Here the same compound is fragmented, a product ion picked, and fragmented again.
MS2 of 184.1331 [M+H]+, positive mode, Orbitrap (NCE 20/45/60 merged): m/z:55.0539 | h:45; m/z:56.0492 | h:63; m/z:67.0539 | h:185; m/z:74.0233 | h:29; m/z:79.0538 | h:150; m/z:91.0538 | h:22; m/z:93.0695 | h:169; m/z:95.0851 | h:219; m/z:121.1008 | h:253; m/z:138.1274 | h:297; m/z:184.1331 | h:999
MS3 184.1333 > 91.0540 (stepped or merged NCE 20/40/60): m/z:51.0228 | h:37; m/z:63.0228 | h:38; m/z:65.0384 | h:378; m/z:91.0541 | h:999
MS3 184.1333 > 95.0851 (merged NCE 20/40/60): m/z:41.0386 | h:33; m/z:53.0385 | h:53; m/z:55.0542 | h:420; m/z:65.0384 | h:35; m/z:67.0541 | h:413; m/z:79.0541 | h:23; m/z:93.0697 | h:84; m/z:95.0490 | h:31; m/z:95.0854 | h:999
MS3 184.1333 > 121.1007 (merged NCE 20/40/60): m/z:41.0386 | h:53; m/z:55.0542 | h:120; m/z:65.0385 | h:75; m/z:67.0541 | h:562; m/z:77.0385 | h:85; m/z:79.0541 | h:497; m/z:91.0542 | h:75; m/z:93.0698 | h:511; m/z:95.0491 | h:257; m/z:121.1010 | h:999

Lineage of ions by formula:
C10H18NO2+ -(C3H11NO2)-> C7H7+
C10H18NO2+ -(C3H7NO2)-> C7H11+
C10H18NO2+ -(CH5NO2)-> C9H13+
formula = C10H17NO2
smiles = O=C(O)C1CCC2CCCCC2N1
